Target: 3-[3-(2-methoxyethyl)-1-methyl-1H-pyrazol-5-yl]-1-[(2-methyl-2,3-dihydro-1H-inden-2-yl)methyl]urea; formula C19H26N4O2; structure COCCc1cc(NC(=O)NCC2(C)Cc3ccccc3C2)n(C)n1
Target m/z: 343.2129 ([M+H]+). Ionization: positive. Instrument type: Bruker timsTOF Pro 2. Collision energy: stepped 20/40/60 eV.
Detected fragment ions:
peakList:
  - [80.050, 9, "C5H6N+"]
  - [83.060, 7, "C4H7N2+"]
  - [95.061, 7, "C5H7N2+"]
  - [109.064, 10]
  - [124.088, 100, "C6H10N3+"]
  - [150.067, 73, "C7H8N3O+"]
  - [156.114, 30, "C7H14N3O+"]
  - [182.093, 39, "C8H12N3O2+"]
  - [343.214, 98, "C19H27N4O2+"]
